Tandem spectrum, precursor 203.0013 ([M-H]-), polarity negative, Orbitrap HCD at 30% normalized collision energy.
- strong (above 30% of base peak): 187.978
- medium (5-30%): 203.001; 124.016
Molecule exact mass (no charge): 204.0092
Fragment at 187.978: C6H4O5S-
State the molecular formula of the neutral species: C7H8O5S
How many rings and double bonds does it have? 4
Superclass/class: Phenols / Methoxyphenols
Assigned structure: COc1cc(S(=O)(=O)O)ccc1O
Compound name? 4-hydroxy-3-methoxybenzenesulfonic acid
